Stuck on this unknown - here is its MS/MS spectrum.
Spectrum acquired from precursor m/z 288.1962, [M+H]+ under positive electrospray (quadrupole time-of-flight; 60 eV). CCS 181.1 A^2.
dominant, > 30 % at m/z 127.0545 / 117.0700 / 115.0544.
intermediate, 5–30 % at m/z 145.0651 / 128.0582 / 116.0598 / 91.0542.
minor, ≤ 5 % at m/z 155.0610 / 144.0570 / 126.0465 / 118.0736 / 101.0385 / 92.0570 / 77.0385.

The [M+H]+ assignment implies a neutral mass of 288.1962 - 1.0073 = 287.1889 Da.
Got 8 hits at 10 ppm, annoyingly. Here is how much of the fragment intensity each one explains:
C11H25N7S -1.0 ppm, 10%
C18H25NO2 +1.4 ppm, 89%
C8H23F2N7O2 +2.8 ppm, 55%
C11H22FN7O +6.7 ppm, 13%
We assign C18H25NO2, which fits the MS/MS peaks best (+1.4 ppm; RDBE = 7).
Reading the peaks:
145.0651 C10H9O+, loss of C8H17NO
127.0545 C10H7+, loss of C8H19NO2
117.0700 C9H9+, loss of C9H17NO2
115.0544 C9H7+, loss of C9H19NO2
91.0542 C7H7+, loss of C11H19NO2; benzyl/tropylium
The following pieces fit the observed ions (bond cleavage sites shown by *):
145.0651 *C(=O)C1CC1c1ccc(*)cc1
117.0700 *c1ccc(C(C)C)cc1
115.0544 *c1ccc(C2CC2*)cc1
What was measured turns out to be CC(C)c1ccc(C2CC2C(=O)NCC2CCOC2)cc1, i.e. C18H25NO2.
